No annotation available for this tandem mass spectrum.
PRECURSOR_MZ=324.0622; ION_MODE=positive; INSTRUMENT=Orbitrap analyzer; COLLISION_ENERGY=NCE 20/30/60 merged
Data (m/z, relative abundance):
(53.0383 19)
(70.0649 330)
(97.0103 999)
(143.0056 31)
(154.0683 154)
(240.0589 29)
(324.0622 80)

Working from [M+H]+: M = 324.0622 - 1.0073 = 323.0549 Da.
Formula: C16H15ClFNOS, +0.7 ppm, RDBE 9 (one of 39 candidates at 5 ppm).
Product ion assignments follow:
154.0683 C8H12NS+, loss of C8H4ClFO
143.0056 C7H5ClF+, loss of C9H11NOS
97.0103 C5H5S+, loss of C11H11ClFNO
70.0649 C4H8N+, loss of C12H8ClFOS
Here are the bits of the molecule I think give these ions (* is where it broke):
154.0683 *N(Cc1ccsc1)C1CC1
143.0056 *Cc1c(F)cccc1Cl
97.0103 *Cc1ccsc1
70.0649 *CN(*)C1CC1
Conclusion: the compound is O=C(Cc1c(F)cccc1Cl)N(Cc1ccsc1)C1CC1, formula C16H15ClFNOS.
